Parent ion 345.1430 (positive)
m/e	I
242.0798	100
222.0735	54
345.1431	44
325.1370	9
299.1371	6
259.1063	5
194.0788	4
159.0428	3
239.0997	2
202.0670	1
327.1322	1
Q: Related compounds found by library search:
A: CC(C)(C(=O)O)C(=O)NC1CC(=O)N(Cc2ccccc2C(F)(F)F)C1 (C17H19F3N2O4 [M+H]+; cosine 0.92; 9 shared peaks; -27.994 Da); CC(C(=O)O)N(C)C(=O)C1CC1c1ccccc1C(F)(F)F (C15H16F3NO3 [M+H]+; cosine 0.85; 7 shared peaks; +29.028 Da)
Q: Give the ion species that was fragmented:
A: [M+H]+
Q: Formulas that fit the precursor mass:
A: C16H19F3N2O3 (+2.8 ppm), C12H26Cl2N4O3 (-7.2 ppm), C11H17F5N6O (-7.8 ppm); 72 CHNOPSFCl formulas within 10 ppm
Q: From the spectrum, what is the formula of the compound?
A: C16H19F3N2O3
Q: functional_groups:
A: amide, lactam, alcohol, benzene ring, trifluoromethyl
Q: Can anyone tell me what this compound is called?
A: 2-hydroxy-2-methyl-N-(5-oxo-1-{[2-(trifluoromethyl)phenyl]methyl}pyrrolidin-3-yl)propanamide
Q: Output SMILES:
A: CC(C)(O)C(=O)NC1CC(=O)N(Cc2ccccc2C(F)(F)F)C1
Q: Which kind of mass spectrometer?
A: Bruker timsTOF Pro 2
Q: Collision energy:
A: 20 eV
Q: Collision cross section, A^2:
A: 173.2
